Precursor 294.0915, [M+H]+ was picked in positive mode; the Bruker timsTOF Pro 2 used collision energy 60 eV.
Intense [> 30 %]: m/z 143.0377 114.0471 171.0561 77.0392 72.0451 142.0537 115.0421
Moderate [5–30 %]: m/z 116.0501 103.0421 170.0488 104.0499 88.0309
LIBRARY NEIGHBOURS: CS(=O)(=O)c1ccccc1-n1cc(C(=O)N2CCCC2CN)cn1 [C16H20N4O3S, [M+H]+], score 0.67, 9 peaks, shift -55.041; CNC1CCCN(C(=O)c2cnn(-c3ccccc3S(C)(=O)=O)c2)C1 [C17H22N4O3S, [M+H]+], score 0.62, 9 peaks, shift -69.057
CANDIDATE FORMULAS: C9H18ClF2NO5 (+0.2 ppm), C13H15N3O3S (+2.8 ppm), C10H13F2N3O5 (+6.5 ppm); 43 CHNOPSFCl formulas within 10 ppm
FORMULA: C13H15N3O3S
FRAGMENTS: 171.0561 C10H7N2O+, 170.0488 C10H6N2O+, 77.0392 C6H5+, 72.0451 C3H6NO+
RDBE: 8
SMILES: CN(C)C(=O)c1cnn(-c2ccccc2S(C)(=O)=O)c1
